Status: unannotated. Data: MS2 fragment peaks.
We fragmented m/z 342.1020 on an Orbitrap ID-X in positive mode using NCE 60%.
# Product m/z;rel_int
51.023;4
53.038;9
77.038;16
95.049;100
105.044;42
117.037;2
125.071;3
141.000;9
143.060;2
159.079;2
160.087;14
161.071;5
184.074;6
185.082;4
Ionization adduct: [M+H]+
What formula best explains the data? C16H15N5O2S
Canonical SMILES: Cc1nc(NC(N)=NS(=O)(=O)c2ccccc2)nc2ccccc12
